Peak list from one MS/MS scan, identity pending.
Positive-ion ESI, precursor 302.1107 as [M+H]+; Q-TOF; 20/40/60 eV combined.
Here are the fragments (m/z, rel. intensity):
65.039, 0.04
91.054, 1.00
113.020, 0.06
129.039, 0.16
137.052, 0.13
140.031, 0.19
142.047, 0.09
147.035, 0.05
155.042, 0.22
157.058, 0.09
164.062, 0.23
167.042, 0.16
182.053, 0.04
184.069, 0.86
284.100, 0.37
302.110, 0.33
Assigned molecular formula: C16H13F2N3O. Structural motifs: aniline nitrogen; benzene ring; aryl fluoride. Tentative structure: Fc1cc(NCc2noc(Cc3ccccc3)n2)ccc1F.
